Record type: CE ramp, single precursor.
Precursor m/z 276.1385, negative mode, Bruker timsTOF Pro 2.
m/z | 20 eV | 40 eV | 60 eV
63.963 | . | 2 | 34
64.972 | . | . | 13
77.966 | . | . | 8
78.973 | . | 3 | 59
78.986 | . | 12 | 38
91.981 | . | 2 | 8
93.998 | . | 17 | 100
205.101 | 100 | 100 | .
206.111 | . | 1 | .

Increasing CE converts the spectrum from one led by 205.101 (C8H17N2O2S-) to one led by 93.998 (CH4NO2S-).
adduct	[M-H]-
fragments	205.101 C8H17N2O2S-; 93.998 CH4NO2S-; 78.986 CH3O2S-; 78.973 HNO2S-; 64.972 HO2S-; 63.963 O2S-
formula	C11H23N3O3S
smiles	N(CC)C(=O)N1CCCCC1CCNS(C)(=O)=O
